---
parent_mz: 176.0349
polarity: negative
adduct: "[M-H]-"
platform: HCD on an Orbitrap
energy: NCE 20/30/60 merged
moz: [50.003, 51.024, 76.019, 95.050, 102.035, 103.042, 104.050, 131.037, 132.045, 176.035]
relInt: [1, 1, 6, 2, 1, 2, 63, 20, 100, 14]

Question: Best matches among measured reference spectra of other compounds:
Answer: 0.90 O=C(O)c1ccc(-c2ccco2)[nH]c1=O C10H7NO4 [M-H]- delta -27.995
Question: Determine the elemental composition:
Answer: C9H7NO3
Question: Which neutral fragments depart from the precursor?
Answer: CO2 (carbon dioxide) to 132.045
Question: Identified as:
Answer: 5-(furan-2-yl)-1H-pyrrole-2-carboxylic acid
Question: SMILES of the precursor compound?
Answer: O=C(O)c1ccc(-c2ccco2)[nH]1
